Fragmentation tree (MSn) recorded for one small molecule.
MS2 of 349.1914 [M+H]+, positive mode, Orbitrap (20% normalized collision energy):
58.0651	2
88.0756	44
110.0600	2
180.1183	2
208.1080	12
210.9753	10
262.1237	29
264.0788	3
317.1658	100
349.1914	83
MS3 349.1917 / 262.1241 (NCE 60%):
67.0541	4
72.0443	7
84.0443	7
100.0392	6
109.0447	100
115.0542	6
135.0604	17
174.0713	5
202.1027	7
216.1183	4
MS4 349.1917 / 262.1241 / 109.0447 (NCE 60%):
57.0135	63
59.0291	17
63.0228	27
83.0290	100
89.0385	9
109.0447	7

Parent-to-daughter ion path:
C19H26FN2O3+, minus C4H9NO gives C15H17FNO2+, minus C8H11NO2 gives C7H6F+
FORMULA	C19H25FN2O3
SMILES	C(c1cccc(F)c1)C1CCCN1C(=O)C1CC(=O)N(CCOC)C1
